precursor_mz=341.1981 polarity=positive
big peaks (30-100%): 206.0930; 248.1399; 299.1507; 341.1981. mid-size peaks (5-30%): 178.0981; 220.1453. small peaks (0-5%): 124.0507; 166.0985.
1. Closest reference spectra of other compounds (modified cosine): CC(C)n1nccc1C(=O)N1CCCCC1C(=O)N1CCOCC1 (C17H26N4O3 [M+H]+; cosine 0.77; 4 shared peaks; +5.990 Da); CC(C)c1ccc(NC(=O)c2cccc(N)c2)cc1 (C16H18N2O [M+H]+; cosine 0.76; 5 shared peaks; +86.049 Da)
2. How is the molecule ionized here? [M+H]+
3. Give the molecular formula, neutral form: C19H24N4O2
4. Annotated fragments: 299.1507 C16H19N4O2+; 248.1399 C13H18N3O2+; 220.1453 C12H18N3O+; 206.0930 C10H12N3O2+; 178.0981 C9H12N3O+
5. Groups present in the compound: amide; benzene ring; piperidine
6. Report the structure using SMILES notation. O(c1nccnc1N1CCC(C(=O)Nc2ccccc2)CC1)C(C)C
7. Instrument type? Bruker timsTOF Pro 2
8. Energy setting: 20 eV
9. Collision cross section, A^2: 181.8
